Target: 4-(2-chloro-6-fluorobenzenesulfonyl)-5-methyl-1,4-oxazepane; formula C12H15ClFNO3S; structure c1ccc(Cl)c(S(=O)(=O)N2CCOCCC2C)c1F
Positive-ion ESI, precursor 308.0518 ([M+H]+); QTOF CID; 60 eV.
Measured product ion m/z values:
strong (>30%): 128.9909 [C6H3ClF+] 116.9909 108.9843 [C6H2Cl+]
medium (5-30%): 156.9967 144.9858 94.0206 [C6H3F+] 74.0150 [C6H2+]
weak (<5%): 146.9891 143.0064 93.0143 [C6H2F+]
